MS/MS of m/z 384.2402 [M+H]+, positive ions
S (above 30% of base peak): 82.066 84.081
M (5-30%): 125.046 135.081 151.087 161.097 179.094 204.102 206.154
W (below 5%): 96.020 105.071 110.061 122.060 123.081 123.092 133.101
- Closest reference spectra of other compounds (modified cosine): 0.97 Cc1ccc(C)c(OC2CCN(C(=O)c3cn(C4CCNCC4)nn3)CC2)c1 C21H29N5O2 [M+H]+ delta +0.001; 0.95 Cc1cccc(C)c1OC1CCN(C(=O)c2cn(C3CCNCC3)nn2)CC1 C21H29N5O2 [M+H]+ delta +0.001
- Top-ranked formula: C21H29N5O2
- Assigned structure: O=C(c1cn(C2CCNCC2)nn1)N1CCC(Oc2ccc(C)c(C)c2)CC1
- Instrument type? Bruker timsTOF Pro 2
- Collision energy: 40 eV
- Collision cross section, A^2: 204.3
